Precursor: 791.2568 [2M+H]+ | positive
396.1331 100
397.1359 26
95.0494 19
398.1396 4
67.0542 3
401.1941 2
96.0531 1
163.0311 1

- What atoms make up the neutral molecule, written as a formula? C19H17F4N3O2
- Key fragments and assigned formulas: 396.1331 C19H18F4N3O2+, 95.0494 C6H7O+
- Functional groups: amide, benzene ring, pyrrolidine, trifluoromethyl, aryl fluoride, alkyne
- Structural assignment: CC(C)C#CC(=O)N1CCC(c2nc(-c3cccc(F)c3)no2)(C(F)(F)F)C1
- Exam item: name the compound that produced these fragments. 1-{3-[3-(3-fluorophenyl)-1,2,4-oxadiazol-5-yl]-3-(trifluoromethyl)pyrrolidin-1-yl}-4-methylpent-2-yn-1-one
- MS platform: Bruker timsTOF Pro 2
- Energy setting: 20/40/60 eV combined
- CCS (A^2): 260.6
